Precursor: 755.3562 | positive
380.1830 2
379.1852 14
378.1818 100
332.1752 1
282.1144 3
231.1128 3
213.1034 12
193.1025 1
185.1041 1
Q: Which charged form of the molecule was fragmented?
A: [2M+H]+
Q: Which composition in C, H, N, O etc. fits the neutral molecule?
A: C22H23N3O3
Q: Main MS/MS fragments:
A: 378.1818 C22H24N3O3+, 282.1144 C17H16NO3+, 213.1034 C13H13N2O+
Q: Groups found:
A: carboxylic acid, amide, benzene ring, pyrazole
Q: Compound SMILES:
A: Cc1cc(C)n(Cc2cccc(C(=O)NC(Cc3ccccc3)C(=O)O)c2)n1
Q: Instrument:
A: Bruker timsTOF Pro 2
Q: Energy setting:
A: 40 eV
Q: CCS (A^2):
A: 264.9
